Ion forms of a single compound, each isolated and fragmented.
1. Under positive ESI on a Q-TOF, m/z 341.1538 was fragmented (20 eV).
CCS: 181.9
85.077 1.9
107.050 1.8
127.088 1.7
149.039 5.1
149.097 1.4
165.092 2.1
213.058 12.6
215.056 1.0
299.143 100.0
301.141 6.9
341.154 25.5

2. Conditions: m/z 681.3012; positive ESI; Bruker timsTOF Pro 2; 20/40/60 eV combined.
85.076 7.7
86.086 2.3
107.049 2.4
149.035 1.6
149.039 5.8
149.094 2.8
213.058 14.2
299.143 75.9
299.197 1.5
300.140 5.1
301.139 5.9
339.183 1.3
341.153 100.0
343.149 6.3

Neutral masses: 340.1465 from 341.1538 as [M+H]+; 340.1470 from 681.3012 as [2M+H]+.
1. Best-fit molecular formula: C16H24N2O4S
2. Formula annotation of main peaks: from the [2M+H]+ precursor, 341.153 C16H25N2O4S+, 299.143 C14H23N2O3S+, 213.058 C10H13O3S+, 85.076 C4H9N2+
3. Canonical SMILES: COc1ccc(C(C)C)cc1S(=O)(=O)N1CCN(C(C)=O)CC1
